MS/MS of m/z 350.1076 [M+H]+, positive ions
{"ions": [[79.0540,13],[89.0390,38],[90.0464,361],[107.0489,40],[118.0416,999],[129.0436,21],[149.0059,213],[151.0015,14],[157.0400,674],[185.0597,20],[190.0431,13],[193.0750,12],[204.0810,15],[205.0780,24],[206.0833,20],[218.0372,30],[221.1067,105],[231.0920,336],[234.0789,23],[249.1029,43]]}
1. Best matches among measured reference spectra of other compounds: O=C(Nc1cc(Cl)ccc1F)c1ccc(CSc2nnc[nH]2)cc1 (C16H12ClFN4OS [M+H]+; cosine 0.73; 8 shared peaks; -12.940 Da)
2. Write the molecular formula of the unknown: C18H15N5OS
3. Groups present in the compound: amide; nitrile; thioether; benzene ring
4. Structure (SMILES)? Cc1ccc(C#N)cc1NC(=O)c1ccc(CSc2nnc[nH]2)cc1
5. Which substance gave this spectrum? N-(5-cyano-2-methylphenyl)-4-[(4H-1,2,4-triazol-3-ylsulfanyl)methyl]benzamide
6. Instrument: Bruker timsTOF Pro 2
7. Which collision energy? 40 eV
8. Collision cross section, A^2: 180.6
